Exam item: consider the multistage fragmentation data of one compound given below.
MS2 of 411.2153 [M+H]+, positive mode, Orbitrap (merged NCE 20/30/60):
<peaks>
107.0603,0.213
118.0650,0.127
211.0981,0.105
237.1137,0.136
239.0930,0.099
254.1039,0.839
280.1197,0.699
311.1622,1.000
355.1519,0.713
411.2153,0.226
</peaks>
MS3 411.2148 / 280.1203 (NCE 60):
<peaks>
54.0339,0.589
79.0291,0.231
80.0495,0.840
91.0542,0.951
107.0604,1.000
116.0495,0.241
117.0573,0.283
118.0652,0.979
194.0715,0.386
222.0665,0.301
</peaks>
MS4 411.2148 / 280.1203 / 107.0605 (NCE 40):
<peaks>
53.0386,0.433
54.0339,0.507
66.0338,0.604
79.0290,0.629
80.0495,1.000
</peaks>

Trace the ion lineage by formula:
C21H27N6O3+, minus C6H13NO2 gives C15H14N5O+
Elemental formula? C21H26N6O3. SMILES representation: CN(CCNc1ccc2ncc(-c3ccc(C(N)=O)cc3)n2n1)C(=O)OC(C)(C)C.
